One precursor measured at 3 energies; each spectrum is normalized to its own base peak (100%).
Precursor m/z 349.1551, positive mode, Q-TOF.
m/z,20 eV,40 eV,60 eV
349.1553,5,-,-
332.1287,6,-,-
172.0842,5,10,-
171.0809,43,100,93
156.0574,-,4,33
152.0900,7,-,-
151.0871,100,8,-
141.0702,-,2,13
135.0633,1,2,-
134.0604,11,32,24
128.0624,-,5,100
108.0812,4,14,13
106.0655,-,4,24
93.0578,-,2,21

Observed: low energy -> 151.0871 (C8H11N2O+) base peak; high energy -> 128.0624 (C10H8+) base peak.
{"adduct": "[M+H]+", "fragments": "171.0809 C12H11O+, 156.0574 C11H8O+, 151.0871 C8H11N2O+, 141.0702 C11H9+, 134.0604 C8H8NO+, 128.0624 C10H8+, 108.0812 C7H10N+, 106.0655 C7H8N+", "formula": "C21H20N2O3", "smiles": "COc1ccc2cccc(CC(=O)Nc3ccc(C(N)=O)c(C)c3)c2c1"}
